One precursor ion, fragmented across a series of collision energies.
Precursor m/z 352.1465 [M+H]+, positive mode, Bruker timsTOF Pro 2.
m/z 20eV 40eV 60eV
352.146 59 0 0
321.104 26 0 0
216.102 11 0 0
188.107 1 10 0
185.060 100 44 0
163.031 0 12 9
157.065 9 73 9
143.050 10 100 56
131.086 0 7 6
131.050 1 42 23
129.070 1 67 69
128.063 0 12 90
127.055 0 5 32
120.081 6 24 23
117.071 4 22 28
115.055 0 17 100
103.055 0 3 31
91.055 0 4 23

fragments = 321.104 C19H14FN2O2+, 188.107 C12H14NO+, 163.031 C8H4FN2O+, 157.065 C11H9O+, 143.050 C10H7O+, 129.070 C10H9+, 127.055 C10H7+, 120.081 C8H10N+
formula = C20H18FN3O2
smiles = CN1C(=O)CCC(c2nc(-c3ccc(F)cc3)no2)C1c1ccccc1
